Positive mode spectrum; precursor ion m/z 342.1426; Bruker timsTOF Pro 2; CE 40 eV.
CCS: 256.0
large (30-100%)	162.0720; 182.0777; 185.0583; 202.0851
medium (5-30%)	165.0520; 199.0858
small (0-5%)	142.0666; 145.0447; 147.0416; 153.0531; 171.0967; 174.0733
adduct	[M+H]+
neutral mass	341.1351
precursor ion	C16H19F3N3O2+
fragments	202.0851 C12H12NO2+, 199.0858 C12H11N2O+, 185.0583 C10H8F3+, 182.0777 C10H10F2N+, 145.0447 C10H6F+
formula	C16H18F3N3O2
rdbe	8
groups	amide, urea, benzene ring, trifluoromethyl
smiles	O=C(CNC(=O)NC1CC1)NC1CC1c1ccccc1C(F)(F)F
